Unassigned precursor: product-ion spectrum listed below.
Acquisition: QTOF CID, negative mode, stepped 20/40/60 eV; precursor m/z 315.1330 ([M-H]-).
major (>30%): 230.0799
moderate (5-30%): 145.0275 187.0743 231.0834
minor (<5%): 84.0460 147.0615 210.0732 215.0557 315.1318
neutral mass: 316.1399
precursor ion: C15H18F3N2O2-
fragments: 230.0799 C11H11F3NO-; 145.0275 C7H4F3-
formula: C15H19F3N2O2
rdbe: 6
groups: amide; benzene ring; trifluoromethyl
smiles: CCCNC(=O)C(C)(NC(C)=O)c1cccc(C(F)(F)F)c1
